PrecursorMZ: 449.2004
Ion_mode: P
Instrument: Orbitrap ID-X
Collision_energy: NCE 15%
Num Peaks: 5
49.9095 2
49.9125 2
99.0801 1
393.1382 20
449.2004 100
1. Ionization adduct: [M+H]+
2. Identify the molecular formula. C25H28N4O2S
3. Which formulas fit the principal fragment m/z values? 393.1382 C21H21N4O2S+
4. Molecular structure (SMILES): COc1ccc(-n2c(C(C)(C)C)csc2=Nc2c(C)n(C)n(-c3ccccc3)c2=O)cc1
